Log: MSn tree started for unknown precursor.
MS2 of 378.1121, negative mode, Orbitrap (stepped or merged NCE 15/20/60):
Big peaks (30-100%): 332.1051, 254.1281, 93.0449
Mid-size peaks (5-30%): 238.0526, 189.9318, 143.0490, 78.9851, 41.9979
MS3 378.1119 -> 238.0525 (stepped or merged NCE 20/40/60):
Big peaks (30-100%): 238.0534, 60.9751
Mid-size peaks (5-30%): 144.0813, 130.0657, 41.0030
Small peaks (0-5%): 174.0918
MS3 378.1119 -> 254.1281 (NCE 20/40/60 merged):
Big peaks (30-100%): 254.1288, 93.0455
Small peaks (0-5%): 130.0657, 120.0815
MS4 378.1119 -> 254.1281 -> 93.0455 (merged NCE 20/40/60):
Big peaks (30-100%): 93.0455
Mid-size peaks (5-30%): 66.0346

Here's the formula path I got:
C17H20N3O5S- -(C2H4O4S)-> C15H16N3O- -(C10H11NO)-> C5H5N2-
1. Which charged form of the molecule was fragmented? [M+HCOO]-
2. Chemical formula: C16H19N3O3S
3. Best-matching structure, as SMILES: Cc1ccc(C)c(N(CC(=O)Nc2cccnc2)S(C)(=O)=O)c1
